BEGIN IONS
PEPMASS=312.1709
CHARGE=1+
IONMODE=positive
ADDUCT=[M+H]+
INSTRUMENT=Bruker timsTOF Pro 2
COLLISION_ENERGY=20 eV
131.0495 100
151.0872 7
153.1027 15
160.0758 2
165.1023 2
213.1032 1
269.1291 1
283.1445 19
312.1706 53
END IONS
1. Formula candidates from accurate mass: C18H21N3O2 (+0.8 ppm), C8H19F2N9O2 (+2.1 ppm), C10H25N5O4S (+2.9 ppm), C11H18FN9O (+5.7 ppm); 25 CHNOPSFCl formulas within 10 ppm
2. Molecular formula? C18H21N3O2
3. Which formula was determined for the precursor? C18H22N3O2+
4. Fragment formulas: 283.1445 C17H19N2O2+; 153.1027 C8H13N2O+; 131.0495 C9H7O+
5. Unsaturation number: 10
6. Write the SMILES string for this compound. c12ccccc1oc(CNCC1CCOC1c1ccnn1C)c2
7. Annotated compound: [(1-benzofuran-2-yl)methyl]({[(2R,3S)-2-(1-methyl-1H-pyrazol-5-yl)oxolan-3-yl]methyl})amine
